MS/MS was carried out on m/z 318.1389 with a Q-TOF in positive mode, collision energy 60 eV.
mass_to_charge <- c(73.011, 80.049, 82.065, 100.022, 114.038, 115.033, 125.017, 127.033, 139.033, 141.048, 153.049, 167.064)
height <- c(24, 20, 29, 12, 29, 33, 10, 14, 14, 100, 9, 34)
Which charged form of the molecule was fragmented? [M+H]+
Write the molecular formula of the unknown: C15H19N5OS
Give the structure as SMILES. Cc1csc(N2CCN(CC(=O)Nc3ccncc3)CC2)n1
Proper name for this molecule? 2-[4-(4-methyl-1,3-thiazol-2-yl)piperazin-1-yl]-N-(pyridin-4-yl)acetamide
